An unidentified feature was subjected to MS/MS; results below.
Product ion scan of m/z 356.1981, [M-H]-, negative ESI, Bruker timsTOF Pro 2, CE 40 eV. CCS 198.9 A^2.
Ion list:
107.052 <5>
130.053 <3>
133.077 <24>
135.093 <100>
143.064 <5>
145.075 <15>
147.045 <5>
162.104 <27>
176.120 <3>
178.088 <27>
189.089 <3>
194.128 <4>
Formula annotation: C20H27N3O3. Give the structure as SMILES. COc1cccc(CCC(=O)N2CC(OC)CC2c2nc(C)c(C)[nH]2)c1.
